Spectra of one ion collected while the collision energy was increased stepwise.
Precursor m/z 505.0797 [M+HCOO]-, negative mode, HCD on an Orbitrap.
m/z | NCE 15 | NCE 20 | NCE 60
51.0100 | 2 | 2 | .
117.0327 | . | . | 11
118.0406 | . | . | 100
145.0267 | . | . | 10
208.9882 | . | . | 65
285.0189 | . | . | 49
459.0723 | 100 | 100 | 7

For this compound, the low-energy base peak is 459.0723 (C21H14F3N4O3S-) and the high-energy base peak is 118.0406 (C6H4N3-).
Which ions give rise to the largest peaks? 459.0723 C21H14F3N4O3S-, 118.0406 C6H4N3-, 117.0327 C6H3N3-. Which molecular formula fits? C21H15F3N4O3S. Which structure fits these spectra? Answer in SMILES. O=C(NCc1ccc(S(=O)(=O)c2cccc(C(F)(F)F)c2)cc1)c1cnc2[nH]ncc2c1.
